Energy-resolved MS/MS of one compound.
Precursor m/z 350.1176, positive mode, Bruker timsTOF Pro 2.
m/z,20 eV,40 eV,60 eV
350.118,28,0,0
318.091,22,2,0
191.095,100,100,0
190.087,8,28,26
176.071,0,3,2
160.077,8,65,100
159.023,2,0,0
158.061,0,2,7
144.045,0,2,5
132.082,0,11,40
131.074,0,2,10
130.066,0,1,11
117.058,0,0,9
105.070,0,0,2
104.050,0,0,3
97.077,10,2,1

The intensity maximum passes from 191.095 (C11H13NO2+) at low energy to 160.077 (C10H10NO+) at high energy.
ADDUCT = [M+H]+
FRAGMENTS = 318.091 C15H16N3O3S+, 191.095 C11H13NO2+, 190.087 C11H12NO2+, 160.077 C10H10NO+, 132.082 C9H10N+, 130.066 C9H8N+, 97.077 C5H9N2+
FORMULA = C16H19N3O4S
SMILES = COC(=O)c1ccc2c(c1)CCCN2S(=O)(=O)c1cn(C)c(C)n1
